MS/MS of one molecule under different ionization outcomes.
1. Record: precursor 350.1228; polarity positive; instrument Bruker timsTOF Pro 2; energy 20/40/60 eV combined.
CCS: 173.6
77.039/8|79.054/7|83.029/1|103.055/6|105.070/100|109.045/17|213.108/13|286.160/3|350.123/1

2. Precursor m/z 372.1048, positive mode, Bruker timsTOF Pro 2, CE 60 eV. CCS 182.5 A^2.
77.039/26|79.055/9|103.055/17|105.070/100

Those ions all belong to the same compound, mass 349.1155 from 350.1228 as [M+H]+, 349.1156 from 372.1048 as [M+Na]+.
- Which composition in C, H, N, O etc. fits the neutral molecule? C18H20FNO3S
- List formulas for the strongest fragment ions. from the [M+Na]+ precursor, 105.070 C8H9+; 103.055 C8H7+; 79.055 C6H7+; 77.039 C6H5+
- Assigned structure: Cc1ccccc1CS(=O)(=O)CC(=O)N(C)Cc1ccccc1F
- Which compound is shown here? N-[(2-fluorophenyl)methyl]-N-methyl-2-[(2-methylphenyl)methanesulfonyl]acetamide
